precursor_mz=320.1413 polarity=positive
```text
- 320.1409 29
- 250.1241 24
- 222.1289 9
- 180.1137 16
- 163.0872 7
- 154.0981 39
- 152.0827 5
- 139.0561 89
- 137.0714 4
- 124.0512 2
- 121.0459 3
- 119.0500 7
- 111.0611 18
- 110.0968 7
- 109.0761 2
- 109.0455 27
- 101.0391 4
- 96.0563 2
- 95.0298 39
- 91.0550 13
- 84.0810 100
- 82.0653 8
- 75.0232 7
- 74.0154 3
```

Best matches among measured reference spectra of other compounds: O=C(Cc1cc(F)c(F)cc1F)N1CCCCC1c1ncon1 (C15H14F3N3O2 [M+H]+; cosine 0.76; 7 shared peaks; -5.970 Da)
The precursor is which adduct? [M+H]+
Formula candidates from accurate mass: C17H22NO3P (+0.9 ppm), C16H18FN3O3 (+2.5 ppm), C11H16F3N7O (-8.8 ppm); 44 CHNOPSFCl formulas within 10 ppm
Determine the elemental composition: C16H18FN3O3
Peak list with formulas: 139.0561 C8H8FO+, 95.0298 C6H4F+, 84.0810 C5H10N+
Going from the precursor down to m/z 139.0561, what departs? C8H11N3O2
Structure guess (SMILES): CC(Oc1cccc(F)c1)C(=O)N1CCCCC1c1ncon1
Which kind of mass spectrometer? Bruker timsTOF Pro 2
Collision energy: stepped 20/40/60 eV
Collision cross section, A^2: 170.1
